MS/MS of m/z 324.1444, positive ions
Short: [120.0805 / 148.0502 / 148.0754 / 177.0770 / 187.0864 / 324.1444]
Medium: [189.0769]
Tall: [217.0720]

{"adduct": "[M+H]+", "candidate_formulas": "C17H17N5O2 (-3.4 ppm), C10H22N5O5P (+3.9 ppm), C9H19ClFN9O (-4.3 ppm), C10H22F4N3O2P (-4.5 ppm); 18 CHNOPSFCl formulas within 5 ppm", "formula": "C17H17N5O2", "fragments": "217.0720 C10H9N4O2+, 189.0769 C9H9N4O+, 177.0770 C8H9N4O+", "rdbe": "12", "groups": "amide; benzene ring; pyrazole; pyrimidine", "smiles": "Cc1cccc(NC(=O)COc2cc(-n3cccn3)nc(C)n2)c1", "instrument": "Orbitrap ID-X", "collision_energy": "20% (normalized)"}
